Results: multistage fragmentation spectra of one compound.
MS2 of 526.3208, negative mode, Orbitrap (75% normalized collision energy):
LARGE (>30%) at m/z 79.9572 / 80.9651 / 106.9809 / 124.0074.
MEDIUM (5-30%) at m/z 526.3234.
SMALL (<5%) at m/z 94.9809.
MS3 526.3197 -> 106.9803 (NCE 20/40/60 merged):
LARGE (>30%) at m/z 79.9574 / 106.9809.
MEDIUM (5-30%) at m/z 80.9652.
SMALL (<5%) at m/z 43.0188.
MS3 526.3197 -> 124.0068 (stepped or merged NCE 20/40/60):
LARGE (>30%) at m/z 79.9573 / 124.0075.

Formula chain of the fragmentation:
C28H48NO6S- -(C26H45NO3)-> C2H3O3S-
C28H48NO6S- -(C26H42O3)-> C2H6NO3S-
- What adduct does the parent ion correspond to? [M-H]-
- Give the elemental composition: C28H49NO6S
- Canonical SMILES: C1(CC)C(O)C2C3CCC(C(C)CCC(=O)NCCS(=O)(=O)O)C3(C)CCC2C2(C)CCC(O)CC12
- Which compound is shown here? Tauro-Obeticholic acid
